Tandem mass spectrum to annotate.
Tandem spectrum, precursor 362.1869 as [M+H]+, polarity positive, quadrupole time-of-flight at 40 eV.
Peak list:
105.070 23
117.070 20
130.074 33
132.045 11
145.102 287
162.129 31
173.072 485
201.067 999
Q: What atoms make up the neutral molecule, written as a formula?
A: C22H23N3O2
Q: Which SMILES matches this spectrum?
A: Cc1ccc(C2CCCN2C(=O)CCc2nc3ccccc3c(=O)[nH]2)cc1
